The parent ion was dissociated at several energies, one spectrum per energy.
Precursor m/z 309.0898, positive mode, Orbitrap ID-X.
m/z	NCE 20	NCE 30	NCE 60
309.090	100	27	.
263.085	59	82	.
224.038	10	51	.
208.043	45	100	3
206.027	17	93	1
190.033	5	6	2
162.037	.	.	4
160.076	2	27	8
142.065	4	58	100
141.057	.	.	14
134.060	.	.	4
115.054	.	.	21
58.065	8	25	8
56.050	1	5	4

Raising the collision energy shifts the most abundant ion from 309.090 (C14H17N2O4S+) to 142.065 (C10H8N+).
{"adduct": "[M+H]+", "fragments": "263.085 C13H15N2O2S+, 208.043 C10H10NO2S+, 206.027 C10H8NO2S+, 142.065 C10H8N+, 58.065 C3H8N+", "formula": "C14H16N2O4S", "smiles": "Cc1cc(S(=O)(=O)N(C)C(C)C(=O)O)c2ncccc2c1", "name": "(2S)-2-(N-methyl-6-methylquinoline-8-sulfonamido)propanoic acid"}
